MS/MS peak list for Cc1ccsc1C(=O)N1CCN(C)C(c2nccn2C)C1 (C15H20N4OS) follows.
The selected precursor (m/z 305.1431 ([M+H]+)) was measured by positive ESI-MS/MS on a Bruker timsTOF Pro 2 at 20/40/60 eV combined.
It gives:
strong (>30%): 83.0604 [C4H7N2+] 125.0061 [C6H5OS+] 223.0905
medium (5-30%): 97.0110 [C5H5S+] 97.0765 [C5H9N2+] 98.0841 [C5H10N2+] 127.0027 305.1436
weak (<5%): 179.0639 225.0871
CCS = 166.9
